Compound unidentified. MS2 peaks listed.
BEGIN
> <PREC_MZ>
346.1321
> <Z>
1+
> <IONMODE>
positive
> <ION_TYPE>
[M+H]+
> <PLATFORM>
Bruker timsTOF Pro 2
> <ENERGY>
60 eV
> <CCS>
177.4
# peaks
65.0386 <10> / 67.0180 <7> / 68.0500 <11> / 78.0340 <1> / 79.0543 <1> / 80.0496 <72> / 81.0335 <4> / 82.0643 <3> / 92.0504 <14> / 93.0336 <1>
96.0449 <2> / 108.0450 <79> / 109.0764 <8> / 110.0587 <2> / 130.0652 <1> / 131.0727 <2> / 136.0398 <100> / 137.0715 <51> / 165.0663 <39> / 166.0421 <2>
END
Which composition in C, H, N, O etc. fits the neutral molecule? C18H20ClN3O2. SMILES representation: Cc1nn(C)c(=O)c(C(=O)N2CC(C)(C)c3c(Cl)cccc32)c1C.
